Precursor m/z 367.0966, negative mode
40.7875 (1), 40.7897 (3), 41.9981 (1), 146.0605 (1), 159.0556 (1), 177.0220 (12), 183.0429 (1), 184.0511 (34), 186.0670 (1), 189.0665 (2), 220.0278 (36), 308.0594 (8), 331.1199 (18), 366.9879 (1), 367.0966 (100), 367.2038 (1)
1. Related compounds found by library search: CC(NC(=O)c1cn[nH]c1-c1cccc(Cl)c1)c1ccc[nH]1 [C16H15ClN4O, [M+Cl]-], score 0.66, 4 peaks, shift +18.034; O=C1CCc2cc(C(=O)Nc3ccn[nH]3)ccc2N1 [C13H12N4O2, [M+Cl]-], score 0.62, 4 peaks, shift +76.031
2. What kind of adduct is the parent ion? [M-H]-
3. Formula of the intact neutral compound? C19H17ClN4O2
4. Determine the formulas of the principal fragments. 331.1199 C19H15N4O2-; 220.0278 C10H7ClN3O-; 184.0511 C10H6N3O-
5. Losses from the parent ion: ClH (hydrogen chloride) to 331.1199
6. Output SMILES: NC(=O)CC(NC(=O)c1cn[nH]c1-c1ccccc1Cl)c1ccccc1
7. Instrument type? Orbitrap ID-X
8. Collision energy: NCE 20
